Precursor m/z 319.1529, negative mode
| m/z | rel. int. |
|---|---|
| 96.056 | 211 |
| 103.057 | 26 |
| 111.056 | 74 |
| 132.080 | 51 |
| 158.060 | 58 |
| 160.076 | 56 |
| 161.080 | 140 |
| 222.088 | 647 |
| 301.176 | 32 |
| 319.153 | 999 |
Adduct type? [M-H]-
Formulas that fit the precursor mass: C14H25F5S (+1.4 ppm), C14H20N6O3 (+1.5 ppm), C10H24F3N4O2P (+4.0 ppm), C14H23ClF2N4 (+7.0 ppm), C16H29ClO2S (+7.8 ppm); 33 CHNOPSFCl formulas within 10 ppm
Neutral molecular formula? C14H20N6O3
Note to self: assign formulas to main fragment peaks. 222.088 C10H12N3O3-; 111.056 C5H7N2O-; 96.056 C4H6N3-
Inferred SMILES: CCn1cc(OC2COCC2NC(=O)c2cnnn2CC)cn1
MS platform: Bruker timsTOF Pro 2
Collision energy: 20/40/60 eV combined
CCS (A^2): 179.8
